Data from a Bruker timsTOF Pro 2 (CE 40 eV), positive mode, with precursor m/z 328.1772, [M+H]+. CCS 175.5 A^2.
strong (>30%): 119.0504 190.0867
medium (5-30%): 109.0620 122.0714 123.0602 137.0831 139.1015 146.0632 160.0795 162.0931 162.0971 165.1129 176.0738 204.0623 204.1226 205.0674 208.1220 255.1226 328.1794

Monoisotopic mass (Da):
327.1695
Molecular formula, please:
C17H21N5O2
Which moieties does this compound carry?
lactam, aniline nitrogen, benzene ring, pyrimidine
Output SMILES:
n1ccc(NCCN2Cc3ccccc3OCC2=O)nc1N(C)C
Putative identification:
4-(2-{[2-(dimethylamino)pyrimidin-4-yl]amino}ethyl)-2,3,4,5-tetrahydro-1,4-benzoxazepin-3-one
